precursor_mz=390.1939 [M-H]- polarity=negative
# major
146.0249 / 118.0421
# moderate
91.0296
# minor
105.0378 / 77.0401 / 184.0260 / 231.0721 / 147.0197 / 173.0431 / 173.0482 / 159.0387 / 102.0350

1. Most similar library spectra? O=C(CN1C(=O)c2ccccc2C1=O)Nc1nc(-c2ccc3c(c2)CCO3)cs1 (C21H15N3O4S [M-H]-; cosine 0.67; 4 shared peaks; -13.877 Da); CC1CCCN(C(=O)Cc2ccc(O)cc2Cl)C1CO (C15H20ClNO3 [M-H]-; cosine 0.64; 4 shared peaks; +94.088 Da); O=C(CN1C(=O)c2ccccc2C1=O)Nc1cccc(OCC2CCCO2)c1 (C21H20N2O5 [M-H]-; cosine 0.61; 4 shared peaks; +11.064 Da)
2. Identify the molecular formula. C22H25N5O2
3. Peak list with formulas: 146.0249 C8H4NO2-; 118.0421 C6H4N3-; 77.0401 C6H5-
4. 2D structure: CN(C(=O)c1ccccc1C(=O)NCc1nnc2ccccn12)C1CCCCC1
5. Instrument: Bruker timsTOF Pro 2
6. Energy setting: 60 eV
7. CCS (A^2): 193.5
